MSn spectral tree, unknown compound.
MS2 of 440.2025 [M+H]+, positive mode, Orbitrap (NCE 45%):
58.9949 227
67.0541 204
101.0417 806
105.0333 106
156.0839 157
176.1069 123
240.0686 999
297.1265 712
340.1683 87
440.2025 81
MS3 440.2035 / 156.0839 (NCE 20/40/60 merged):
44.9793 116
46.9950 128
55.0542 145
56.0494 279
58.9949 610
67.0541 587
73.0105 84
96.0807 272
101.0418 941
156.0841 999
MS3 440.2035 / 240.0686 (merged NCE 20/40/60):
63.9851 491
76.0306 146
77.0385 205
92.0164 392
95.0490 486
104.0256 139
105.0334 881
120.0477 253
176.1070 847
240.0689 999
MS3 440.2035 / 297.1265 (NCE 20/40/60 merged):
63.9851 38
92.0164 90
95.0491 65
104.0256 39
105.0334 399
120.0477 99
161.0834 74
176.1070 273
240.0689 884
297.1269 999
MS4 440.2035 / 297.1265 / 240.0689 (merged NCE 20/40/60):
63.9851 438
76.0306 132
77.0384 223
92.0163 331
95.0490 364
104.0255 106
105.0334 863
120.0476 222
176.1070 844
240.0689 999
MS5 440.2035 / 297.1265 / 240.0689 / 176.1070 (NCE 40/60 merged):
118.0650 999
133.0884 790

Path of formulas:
C21H34N3O3S2+, minus C13H20N2O3S gives C8H14NS+
C21H34N3O3S2+, minus C10H20N2S gives C11H14NO3S+
C21H34N3O3S2+, minus C7H13NS gives C14H21N2O3S+, minus C3H7N gives C11H14NO3S+, minus O2S gives C11H14NO+
State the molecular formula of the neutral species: C21H33N3O3S2. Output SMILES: CCN(CC)S(=O)(=O)c1ccc(C(=O)N2CCCN(C3CCSCC3)CC2)cc1.
